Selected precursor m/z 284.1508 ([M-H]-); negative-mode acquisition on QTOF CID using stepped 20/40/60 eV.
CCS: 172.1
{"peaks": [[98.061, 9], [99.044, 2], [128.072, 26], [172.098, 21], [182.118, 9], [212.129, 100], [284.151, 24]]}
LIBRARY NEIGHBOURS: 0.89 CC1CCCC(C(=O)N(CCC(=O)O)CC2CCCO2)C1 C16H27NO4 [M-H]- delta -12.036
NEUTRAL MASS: 285.1576
FORMULA: C14H23NO5
FRAGMENTS: 212.129 C11H18NO3-; 182.118 C10H16NO2-; 172.098 C8H14NO3-; 128.072 C6H10NO2-; 98.061 C5H8NO-
SMILES: O=C(O)CCN(CC1CCCO1)C(=O)C1CCCOC1
